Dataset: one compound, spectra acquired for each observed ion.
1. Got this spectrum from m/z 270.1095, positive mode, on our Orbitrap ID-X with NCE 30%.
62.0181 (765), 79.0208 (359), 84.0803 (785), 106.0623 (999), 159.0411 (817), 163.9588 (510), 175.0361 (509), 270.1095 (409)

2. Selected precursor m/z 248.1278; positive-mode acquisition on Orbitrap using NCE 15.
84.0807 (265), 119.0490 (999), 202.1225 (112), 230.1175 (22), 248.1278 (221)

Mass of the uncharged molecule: 247.1203 from 270.1095 as [M+Na]+, 247.1205 from 248.1278 as [M+H]+.
What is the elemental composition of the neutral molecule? C14H17NO3. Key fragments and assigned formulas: from the [M+H]+ precursor, 202.1225 C13H16NO+; 119.0490 C8H7O+; 84.0807 C5H10N+. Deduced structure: Cc1cccc(C(=O)N2CCCCC2C(=O)O)c1. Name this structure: 1-(3-METHYLBENZOYL)PIPERIDINE-2-CARBOXYLIC ACID.
